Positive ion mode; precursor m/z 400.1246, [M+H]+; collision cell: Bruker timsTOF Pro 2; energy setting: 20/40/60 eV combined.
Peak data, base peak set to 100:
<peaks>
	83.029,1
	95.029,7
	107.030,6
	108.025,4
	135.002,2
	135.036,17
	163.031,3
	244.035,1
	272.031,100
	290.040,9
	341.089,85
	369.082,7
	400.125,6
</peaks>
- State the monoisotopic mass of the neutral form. 399.1165
- Ion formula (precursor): C19H19FN5O2S+
- Fragment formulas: 369.082 C18H14FN4O2S+; 341.089 C17H14FN4OS+; 272.031 C13H7FN3OS+; 95.029 C6H4F+
- The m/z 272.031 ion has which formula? C13H7FN3OS+
- So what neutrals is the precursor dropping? CH5N (methylamine) to 369.082
- Which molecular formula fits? C19H18FN5O2S
- double_bond_equivalents: 13
- Notes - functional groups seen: amide; benzene ring; pyrrolidine; thiophene; aryl fluoride
- 2D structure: CNC(=O)C1CCCN1C(=O)c1nc(-c2cccs2)n(-c2cccc(F)c2)n1
- Which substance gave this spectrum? (2S)-1-[1-(3-fluorophenyl)-5-(thiophen-2-yl)-1H-1,2,4-triazole-3-carbonyl]-N-methylpyrrolidine-2-carboxamide
